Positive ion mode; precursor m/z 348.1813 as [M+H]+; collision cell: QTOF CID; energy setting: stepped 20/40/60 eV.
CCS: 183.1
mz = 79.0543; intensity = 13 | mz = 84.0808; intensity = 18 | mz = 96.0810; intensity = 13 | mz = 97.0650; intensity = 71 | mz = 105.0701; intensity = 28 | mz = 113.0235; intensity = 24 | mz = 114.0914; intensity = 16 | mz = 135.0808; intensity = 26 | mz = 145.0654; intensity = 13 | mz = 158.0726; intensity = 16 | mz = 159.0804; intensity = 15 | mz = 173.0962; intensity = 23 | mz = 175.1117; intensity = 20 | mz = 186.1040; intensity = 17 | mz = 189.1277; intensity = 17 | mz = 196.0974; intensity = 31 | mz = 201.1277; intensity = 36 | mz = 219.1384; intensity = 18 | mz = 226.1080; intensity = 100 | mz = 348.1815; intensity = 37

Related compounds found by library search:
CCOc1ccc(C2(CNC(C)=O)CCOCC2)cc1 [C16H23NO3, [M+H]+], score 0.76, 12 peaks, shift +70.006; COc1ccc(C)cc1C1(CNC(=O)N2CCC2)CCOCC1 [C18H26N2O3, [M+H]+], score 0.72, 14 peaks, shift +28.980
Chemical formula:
C19H25NO5
Top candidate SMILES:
COc1ccc(C)cc1C1(CNC(=O)C2CC2C(=O)O)CCOCC1
Q: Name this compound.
2-({[4-(2-methoxy-5-methylphenyl)oxan-4-yl]methyl}carbamoyl)cyclopropane-1-carboxylic acid
